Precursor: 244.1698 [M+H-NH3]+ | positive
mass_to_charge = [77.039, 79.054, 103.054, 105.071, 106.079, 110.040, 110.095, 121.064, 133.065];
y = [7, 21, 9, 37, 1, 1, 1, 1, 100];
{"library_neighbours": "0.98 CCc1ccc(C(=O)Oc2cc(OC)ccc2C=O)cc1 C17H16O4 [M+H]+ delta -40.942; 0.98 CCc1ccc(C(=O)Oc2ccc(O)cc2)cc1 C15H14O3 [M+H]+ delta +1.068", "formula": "C16H24N2O", "fragments": "133.065 C9H9O+, 105.071 C8H9+, 79.054 C6H7+", "smiles": "CCc1ccc(C(=O)N2CCCC(C(C)N)C2)cc1", "instrument": "Bruker timsTOF Pro 2", "collision_energy": "40 eV", "ccs": "156.2"}
